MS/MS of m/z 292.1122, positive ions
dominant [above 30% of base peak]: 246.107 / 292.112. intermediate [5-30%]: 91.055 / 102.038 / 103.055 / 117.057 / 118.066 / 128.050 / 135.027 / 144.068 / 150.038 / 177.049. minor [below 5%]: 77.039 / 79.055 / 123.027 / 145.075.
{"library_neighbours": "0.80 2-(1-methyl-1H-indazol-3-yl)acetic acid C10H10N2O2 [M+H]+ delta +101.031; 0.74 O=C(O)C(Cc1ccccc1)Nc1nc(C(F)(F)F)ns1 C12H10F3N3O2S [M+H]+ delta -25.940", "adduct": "[M+H]+", "formula": "C14H17N3O2S", "fragments": "246.107 C13H16N3S+; 128.050 C9H6N+; 118.066 C8H8N+; 117.057 C8H7N+; 91.055 C7H7+", "neutral_losses": "CH2O2 (formic acid (or H2O + CO)) to 246.107", "smiles": "CC(C)c1nsc(NC(Cc2ccccc2)C(=O)O)n1", "instrument": "Bruker timsTOF Pro 2", "collision_energy": "stepped 20/40/60 eV", "ccs": "164.1"}
